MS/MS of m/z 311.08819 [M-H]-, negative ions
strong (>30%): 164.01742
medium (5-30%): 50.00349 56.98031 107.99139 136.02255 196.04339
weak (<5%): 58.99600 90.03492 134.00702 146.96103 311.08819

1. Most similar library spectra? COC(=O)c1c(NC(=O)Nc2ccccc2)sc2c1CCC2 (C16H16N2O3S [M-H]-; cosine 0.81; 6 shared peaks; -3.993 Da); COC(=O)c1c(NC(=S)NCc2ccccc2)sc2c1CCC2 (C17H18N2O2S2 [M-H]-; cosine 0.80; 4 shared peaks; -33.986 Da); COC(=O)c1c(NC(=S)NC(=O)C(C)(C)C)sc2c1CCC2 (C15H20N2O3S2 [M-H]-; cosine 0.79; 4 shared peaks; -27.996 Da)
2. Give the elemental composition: C14H20N2O2S2
3. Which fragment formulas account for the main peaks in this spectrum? 196.04339 C9H10NO2S-, 164.01742 C8H6NOS-, 136.02255 C7H6NS-, 107.99139 C5H2NS-, 56.98031 C2HS-
4. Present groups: ester, methoxy, thiophene
5. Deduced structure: CCCCNC(=S)Nc1sc2c(c1C(=O)OC)CCC2
6. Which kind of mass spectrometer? Orbitrap ID-X, MSn scans merged into one pseudo-MS2
7. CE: merged NCE 15/20/30/40/60
